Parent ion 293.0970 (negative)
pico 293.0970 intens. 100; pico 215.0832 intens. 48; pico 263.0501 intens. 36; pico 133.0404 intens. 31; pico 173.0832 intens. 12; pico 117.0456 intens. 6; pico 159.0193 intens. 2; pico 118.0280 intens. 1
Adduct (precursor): [M-H]-
From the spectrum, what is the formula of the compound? C14H18N2O3S
Which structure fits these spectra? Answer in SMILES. C1(C(=O)Nc2ccc(C(=O)N=S(C)(C)=O)cc2)CC1C
Compound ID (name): N-[dimethyl(oxo)-lambda6-sulfanylidene]-4-(2-methylcyclopropaneamido)benzamide
Which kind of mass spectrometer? Bruker timsTOF Pro 2
Collision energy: stepped 20/40/60 eV
Collision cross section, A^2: 180.3
